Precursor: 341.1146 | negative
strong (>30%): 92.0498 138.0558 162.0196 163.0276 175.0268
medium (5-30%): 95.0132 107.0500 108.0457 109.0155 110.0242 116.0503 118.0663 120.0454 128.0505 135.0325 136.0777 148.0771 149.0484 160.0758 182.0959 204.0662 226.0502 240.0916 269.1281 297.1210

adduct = [M-H]-
neutral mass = 342.1216
candidate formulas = C18H18N2O5 (+0.9 ppm), C10H19F5N2O5 (+1.4 ppm), C17H21F2O3P (+6.5 ppm), C18H19ClN4O (-8.4 ppm); 79 CHNOPSFCl formulas within 10 ppm
formula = C18H18N2O5
fragments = 204.0662 C11H10NO3-, 175.0268 C9H5NO3-, 163.0276 C8H5NO3-, 162.0196 C8H4NO3-, 138.0558 C7H8NO2-, 135.0325 C7H5NO2-, 120.0454 C7H6NO-, 92.0498 C6H6N-
smiles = CCN(C(=O)c1ccc(C(=O)O)o1)C1CCN(c2ccccc2)C1=O
name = 5-[ethyl(2-oxo-1-phenylpyrrolidin-3-yl)carbamoyl]furan-2-carboxylic acid
instrument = Bruker timsTOF Pro 2
collision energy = 40 eV
ccs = 192.7
